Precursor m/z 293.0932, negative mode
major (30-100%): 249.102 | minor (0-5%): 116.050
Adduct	[M-H]-
Candidate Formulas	C17H14N2O3 (+0.1 ppm), C11H19ClF4O2 (-1.7 ppm), C9H18N4O5S (+2.3 ppm), C12H15ClN6O (+3.0 ppm), C6H17ClF2N6O3 (-4.7 ppm); 20 CHNOPSFCl formulas within 5 ppm
Formula	C17H14N2O3
Smiles	O=C(NC(C(=O)O)c1ccccc1)c1cc2ccccc2[nH]1
Instrument	Orbitrap ID-X
Collision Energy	15% (normalized)
